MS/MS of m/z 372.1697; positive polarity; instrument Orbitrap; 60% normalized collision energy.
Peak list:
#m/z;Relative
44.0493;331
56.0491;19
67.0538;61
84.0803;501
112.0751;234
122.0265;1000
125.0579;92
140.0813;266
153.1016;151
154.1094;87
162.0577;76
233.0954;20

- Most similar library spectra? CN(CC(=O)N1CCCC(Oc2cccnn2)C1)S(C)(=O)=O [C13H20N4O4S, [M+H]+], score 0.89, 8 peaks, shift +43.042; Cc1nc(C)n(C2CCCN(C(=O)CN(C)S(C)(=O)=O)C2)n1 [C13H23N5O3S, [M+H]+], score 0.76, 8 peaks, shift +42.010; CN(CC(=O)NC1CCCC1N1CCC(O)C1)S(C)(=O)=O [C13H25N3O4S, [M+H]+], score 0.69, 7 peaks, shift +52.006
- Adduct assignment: [M+H]+
- Best-fit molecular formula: C15H25N5O4S
- What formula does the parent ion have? C15H26N5O4S+
- Which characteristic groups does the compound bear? amide; sulfonamide; piperidine
- Canonical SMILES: C1(Oc2nccnc2N(C)C)CCCN(C(=O)CN(C)S(C)(=O)=O)C1
